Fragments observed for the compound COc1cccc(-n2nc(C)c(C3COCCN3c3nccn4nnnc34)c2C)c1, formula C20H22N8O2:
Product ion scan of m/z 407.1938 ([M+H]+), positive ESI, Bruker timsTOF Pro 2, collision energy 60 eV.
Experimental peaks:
Strong (over 30%): 77.0391 [C6H5+], 81.0452, 94.0404, 96.0560, 108.0560, 135.0665, 148.0731, 159.0827, 160.0830, 174.0914, 185.0883, 215.1182 [C13H15N2O+]
